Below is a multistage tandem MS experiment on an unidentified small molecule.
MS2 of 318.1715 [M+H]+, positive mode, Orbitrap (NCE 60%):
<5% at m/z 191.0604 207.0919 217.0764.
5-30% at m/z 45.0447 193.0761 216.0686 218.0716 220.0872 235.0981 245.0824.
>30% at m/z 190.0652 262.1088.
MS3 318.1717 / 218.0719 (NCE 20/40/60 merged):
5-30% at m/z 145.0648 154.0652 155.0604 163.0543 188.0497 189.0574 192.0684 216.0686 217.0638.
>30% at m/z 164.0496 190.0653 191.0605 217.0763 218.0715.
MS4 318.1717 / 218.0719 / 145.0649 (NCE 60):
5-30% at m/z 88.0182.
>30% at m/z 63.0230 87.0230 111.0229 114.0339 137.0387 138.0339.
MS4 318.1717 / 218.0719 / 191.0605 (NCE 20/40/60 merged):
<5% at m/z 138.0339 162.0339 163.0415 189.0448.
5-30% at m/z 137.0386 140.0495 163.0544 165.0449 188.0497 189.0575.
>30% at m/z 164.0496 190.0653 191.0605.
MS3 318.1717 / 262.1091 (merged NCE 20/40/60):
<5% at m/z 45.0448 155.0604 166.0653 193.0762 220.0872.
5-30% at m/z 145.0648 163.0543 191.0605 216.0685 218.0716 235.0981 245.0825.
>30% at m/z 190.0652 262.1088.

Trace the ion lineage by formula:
C19H20N5+, minus C4H8 gives C15H12N5+
- Neutral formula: C19H19N5
- Annotation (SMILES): CC(C)(C)n1nc(-c2cccc3ccccc23)c2c(N)ncnc21
